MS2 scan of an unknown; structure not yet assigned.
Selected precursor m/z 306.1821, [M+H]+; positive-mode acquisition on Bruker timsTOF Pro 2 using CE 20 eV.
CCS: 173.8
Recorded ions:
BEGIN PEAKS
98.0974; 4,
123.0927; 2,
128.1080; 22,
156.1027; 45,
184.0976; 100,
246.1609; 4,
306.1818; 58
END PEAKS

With [M+H]+ as the ion type, we get M = 306.1821 - 1.0073 = 305.1748.
With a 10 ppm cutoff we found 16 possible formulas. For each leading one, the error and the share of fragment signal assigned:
C13H24FN3O4 -0.9 ppm, 100%
C16H23N3O3 +2.9 ppm, 100%
C11H24ClN7O +5.7 ppm, 100%
C10H24N7O2P +6.3 ppm, 100%
C9H20FN9O2 +7.9 ppm, 100%
Tied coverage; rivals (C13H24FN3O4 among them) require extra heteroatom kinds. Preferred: C16H23N3O3, +2.9 ppm, RDBE 7.
Assign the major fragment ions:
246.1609 C14H20N3O+, loss of C2H4O2
184.0976 C9H14NO3+, loss of C7H10N2
156.1027 C8H14NO2+, loss of C8H10N2O
128.1080 C7H14NO+, loss of C9H10N2O2
98.0974 C6H12N+, loss of C10H12N2O3
Fragment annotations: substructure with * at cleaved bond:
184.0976 *C(=O)CN1CCCCC(OC)C1=O
156.1027 *CN1CCCCC(OC)C1=O
Everything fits 2-(3-methoxy-2-oxoazepan-1-yl)-N-[(3-methylpyridin-4-yl)methyl]acetamide, C16H23N3O3, SMILES n1ccc(CNC(=O)CN2CCCCC(OC)C2=O)c(C)c1.
